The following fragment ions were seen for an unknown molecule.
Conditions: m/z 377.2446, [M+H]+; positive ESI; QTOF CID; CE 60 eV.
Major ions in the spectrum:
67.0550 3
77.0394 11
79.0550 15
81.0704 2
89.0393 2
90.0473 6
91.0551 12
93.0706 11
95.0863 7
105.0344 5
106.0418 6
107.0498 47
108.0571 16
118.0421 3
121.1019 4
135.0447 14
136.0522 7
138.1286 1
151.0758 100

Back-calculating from [M+H]+, 377.2446 - 1.0073 yields a neutral mass of 376.2373 Da.
Formula: C21H32N2O4, +3.0 ppm, RDBE 7 (one of 33 candidates at 10 ppm).
Here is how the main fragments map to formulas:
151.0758 C9H11O2+, loss of C12H22N2O2
135.0447 C8H7O2+, loss of C13H26N2O2
108.0571 C7H8O+, loss of C14H25N2O3
107.0498 C7H7O+, loss of C14H26N2O3; hydroxybenzyl
91.0551 C7H7+, loss of C14H26N2O4; benzyl/tropylium
79.0550 C6H7+, loss of C15H26N2O4
77.0394 C6H5+, loss of C15H28N2O4; phenyl
Fragment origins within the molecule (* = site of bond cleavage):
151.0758 *Cc1ccc(OC)c(OC)c1
135.0447 *c1ccc(OC)c(OC)c1
79.0550 *C1(*)CCCCC1
Pretty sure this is CCOC1CC(NC(=O)NCc2ccc(OC)c(OC)c2)C12CCCCC2 - formula checks out as C21H32N2O4.
